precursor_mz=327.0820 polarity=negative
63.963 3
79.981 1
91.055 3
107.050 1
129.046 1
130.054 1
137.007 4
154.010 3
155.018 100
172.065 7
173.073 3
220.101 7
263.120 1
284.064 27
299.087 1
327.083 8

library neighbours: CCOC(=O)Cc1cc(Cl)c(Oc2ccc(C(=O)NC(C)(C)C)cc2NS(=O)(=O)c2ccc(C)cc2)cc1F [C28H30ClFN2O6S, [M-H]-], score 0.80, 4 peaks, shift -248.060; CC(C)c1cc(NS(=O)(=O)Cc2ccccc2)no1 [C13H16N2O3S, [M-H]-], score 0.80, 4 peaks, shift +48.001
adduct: [M-H]-
candidate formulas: C14H14F6O2 (-1.6 ppm), C16H21ClO3S (-2.2 ppm), C17H16N2O3S (+3.4 ppm), C8H21N6O2PS2 (-3.7 ppm); 35 CHNOPSFCl formulas within 5 ppm
formula: C17H16N2O3S
fragments: 284.064 C15H12N2O2S-, 172.065 C10H8N2O-, 155.018 C7H7O2S-, 154.010 C7H6O2S-, 137.007 C7H5OS-
smiles: Cc1ncc(-c2ccc(NS(=O)(=O)c3ccccc3C)cc2)o1
instrument: Orbitrap ID-X
collision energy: 45% (normalized)
